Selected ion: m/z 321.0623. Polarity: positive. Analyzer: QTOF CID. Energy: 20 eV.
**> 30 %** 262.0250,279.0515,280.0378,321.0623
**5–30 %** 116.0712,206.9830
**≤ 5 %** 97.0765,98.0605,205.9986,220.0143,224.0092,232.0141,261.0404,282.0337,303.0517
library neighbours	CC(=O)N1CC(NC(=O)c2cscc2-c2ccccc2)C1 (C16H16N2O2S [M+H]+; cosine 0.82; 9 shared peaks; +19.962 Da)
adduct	[M+H]+
neutral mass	320.0539
formula	C13H12ClF3N2O2
neutral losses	C2H2O (ketene) to 279.0515
groups	amide; benzene ring; trifluoromethyl; aryl chloride
smiles	CC(=O)N1CC(NC(=O)c2cc(Cl)cc(C(F)(F)F)c2)C1
